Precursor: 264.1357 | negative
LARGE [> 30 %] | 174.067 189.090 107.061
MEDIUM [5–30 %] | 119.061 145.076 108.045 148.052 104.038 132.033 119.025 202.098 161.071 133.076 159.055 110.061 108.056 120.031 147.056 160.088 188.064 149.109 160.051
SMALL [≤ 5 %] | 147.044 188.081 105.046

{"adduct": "[M-H]-", "formula": "C13H19N3O3", "fragments": "202.098 C11H12N3O-; 174.067 C9H8N3O-; 161.071 C9H9N2O-; 148.052 C7H6N3O-; 145.076 C9H9N2-; 119.061 C7H7N2-; 119.025 C6H3N2O-; 104.038 C6H4N2-", "smiles": "C(=O)(c1cnc(C)nc1C(C)C)N(CC)CC(=O)O", "instrument": "Bruker timsTOF Pro 2", "collision_energy": "60 eV"}
